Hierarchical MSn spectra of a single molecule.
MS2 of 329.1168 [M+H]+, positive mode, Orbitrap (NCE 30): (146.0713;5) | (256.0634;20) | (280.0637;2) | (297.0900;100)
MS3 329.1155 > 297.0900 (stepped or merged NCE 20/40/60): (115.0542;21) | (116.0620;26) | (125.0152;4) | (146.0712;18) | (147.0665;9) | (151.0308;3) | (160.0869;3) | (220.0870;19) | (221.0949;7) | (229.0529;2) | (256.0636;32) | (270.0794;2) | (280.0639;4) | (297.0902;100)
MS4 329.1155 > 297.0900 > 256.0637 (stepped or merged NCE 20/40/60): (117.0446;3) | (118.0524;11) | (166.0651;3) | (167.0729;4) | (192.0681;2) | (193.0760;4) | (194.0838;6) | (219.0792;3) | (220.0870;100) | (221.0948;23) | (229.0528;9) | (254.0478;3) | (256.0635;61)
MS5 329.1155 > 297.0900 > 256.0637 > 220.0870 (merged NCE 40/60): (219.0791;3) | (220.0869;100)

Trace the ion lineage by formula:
C17H18ClN4O+ -(CH4O)-> C16H14ClN4+ -(C2H3N)-> C14H11ClN3+ -(ClH)-> C14H10N3+
So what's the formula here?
C17H17ClN4O
Connectivity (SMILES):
O(C)C(C)(CNc1ncnc2cnccc12)c1cccc(Cl)c1
Exam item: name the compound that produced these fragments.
N-[2-(3-Chlorophenyl)-2-methoxypropyl]pyrido[3,4-d]pyrimidin-4-amine
